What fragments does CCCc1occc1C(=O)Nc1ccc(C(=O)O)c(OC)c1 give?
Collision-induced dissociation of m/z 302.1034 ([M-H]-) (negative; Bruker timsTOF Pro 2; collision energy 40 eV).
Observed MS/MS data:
107.037 998
109.065 69 C7H9O-
118.030 74 C7H4NO-
122.061 999 C7H8NO-
134.025 190 C7H4NO2-
151.027 101 C7H5NO3-
166.051 179 C8H8NO3-
186.055 168 C11H8NO2-
200.071 100 C12H10NO2-
213.042 44 C12H7NO3-
214.051 189 C12H8NO3-
214.087 96 C13H12NO2-
228.067 144 C13H10NO3-
242.082 98 C14H12NO3-
258.041 56 C13H8NO5-
272.057 104 C14H10NO5-
CCS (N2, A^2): 194.9
